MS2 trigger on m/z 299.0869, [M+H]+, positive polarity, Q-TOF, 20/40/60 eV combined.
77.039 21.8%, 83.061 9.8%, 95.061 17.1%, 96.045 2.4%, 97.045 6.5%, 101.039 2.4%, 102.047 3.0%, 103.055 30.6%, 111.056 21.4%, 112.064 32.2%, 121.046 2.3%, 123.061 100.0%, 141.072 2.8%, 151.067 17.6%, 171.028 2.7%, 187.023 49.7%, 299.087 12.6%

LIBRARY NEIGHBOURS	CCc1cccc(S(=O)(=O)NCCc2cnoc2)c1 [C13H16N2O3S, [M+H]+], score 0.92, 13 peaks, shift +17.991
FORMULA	C13H15FN2O3S
SMILES	Cc1cc(S(=O)(=O)NCCc2cnoc2)cc(C)c1F
NAME	4-fluoro-3,5-dimethyl-N-[2-(1,2-oxazol-4-yl)ethyl]benzene-1-sulfonamide
